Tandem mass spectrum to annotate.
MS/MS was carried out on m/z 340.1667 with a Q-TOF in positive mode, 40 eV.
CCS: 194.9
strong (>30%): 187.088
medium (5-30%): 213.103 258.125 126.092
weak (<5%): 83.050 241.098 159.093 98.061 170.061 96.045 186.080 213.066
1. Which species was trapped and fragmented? [M+H]+
2. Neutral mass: 339.1583
3. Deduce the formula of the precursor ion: C19H22N3O3+
4. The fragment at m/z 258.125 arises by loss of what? C5H6O
5. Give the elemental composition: C19H21N3O3
6. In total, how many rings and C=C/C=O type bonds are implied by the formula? 11
7. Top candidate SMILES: c1(Oc2cccc(NC(=O)C(C)NC(=O)C3CCC3)c2)ccncc1
